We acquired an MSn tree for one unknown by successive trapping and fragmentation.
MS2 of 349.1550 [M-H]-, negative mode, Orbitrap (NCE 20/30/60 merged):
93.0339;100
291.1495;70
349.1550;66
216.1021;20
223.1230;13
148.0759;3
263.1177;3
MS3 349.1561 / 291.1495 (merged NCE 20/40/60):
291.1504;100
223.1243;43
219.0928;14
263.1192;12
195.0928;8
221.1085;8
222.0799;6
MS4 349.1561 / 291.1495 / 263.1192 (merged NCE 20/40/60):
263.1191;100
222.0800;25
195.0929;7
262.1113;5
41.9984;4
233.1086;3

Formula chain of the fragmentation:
C21H21N2O3-, minus C2H2O2 gives C19H19N2O-, minus C2H4 gives C17H15N2O-
Empirical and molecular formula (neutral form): C21H22N2O3. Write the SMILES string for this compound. O=C(COc1ccccc1)Nc1ccc2c(c1)N(C(=O)C1CC1)CCC2.
